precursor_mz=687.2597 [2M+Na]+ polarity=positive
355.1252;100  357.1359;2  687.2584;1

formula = C15H19F3N2O3
instrument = Bruker timsTOF Pro 2
collision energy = 20 eV
ccs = 250.7
